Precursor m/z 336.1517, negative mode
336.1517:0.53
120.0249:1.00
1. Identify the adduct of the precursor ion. [M-H]-
2. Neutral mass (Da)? 337.1590
3. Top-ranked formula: C20H20FN3O
4. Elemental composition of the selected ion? C20H19FN3O-
5. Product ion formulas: 120.0249 C7H3FN-
6. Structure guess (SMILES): C1CCN(c2ccc(NC(=O)c3ccc(C#N)cc3F)cc2)C(C)C1
7. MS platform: Orbitrap ID-X
8. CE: NCE 20
